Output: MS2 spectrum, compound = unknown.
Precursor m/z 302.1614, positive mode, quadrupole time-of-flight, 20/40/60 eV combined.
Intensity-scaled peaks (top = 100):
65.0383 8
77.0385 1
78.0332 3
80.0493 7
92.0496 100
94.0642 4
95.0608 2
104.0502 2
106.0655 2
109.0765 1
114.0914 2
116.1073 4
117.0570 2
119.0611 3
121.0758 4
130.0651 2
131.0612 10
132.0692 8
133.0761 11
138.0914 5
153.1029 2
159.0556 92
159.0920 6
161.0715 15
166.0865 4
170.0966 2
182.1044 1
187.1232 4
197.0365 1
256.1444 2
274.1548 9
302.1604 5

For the [M+H]+ case the neutral comes to 302.1614 - 1.0073 = 301.1541 Da.
Searched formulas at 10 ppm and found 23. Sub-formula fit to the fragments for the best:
C15H19N5O2 +0.8 ppm, 100%
C12H20FN5O3 -3.0 ppm, 59%
C10H20ClN9 +3.7 ppm, 92%
C13H24N3O3P -4.7 ppm, 59%
C13H18F3N5 +8.9 ppm, 68%
The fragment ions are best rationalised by C15H19N5O2 (delta +0.8 ppm, RDBE 9).
Assign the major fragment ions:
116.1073 C6H14NO+, loss of C9H6N4O
94.0642 C6H8N+, loss of C9H12N4O2
92.0496 C6H6N+, loss of C9H14N4O2
80.0493 C5H6N+, loss of C10H14N4O2
78.0332 C5H4N+, loss of C10H16N4O2
65.0383 C5H5+, loss of C10H15N5O2
Proposed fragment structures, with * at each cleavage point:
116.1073 *N1CCOCCC1C
94.0642 *Cc1ccccn1
92.0496 *Cc1ccccn1
80.0493 *c1ccccn1
We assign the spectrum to 5-methyl-4-{1-[(pyridin-2-yl)methyl]-1H-1,2,3-triazole-4-carbonyl}-1,4-oxazepane, formula C15H19N5O2, SMILES CC1CCOCCN1C(=O)c1cn(Cc2ccccn2)nn1.
